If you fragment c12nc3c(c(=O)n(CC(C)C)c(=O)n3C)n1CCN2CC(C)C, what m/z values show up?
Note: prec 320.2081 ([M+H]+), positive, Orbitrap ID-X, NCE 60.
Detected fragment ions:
55.0540 7, 56.0492 8, 57.0696 12, 67.0539 8, 69.0443 20, 84.0804 20, 125.1069 24, 126.0658 13, 137.0818 36, 150.0533 6, 165.0768 8, 193.1446 100, 206.1161 21, 208.0828 29, 221.1397 29, 264.1458 31
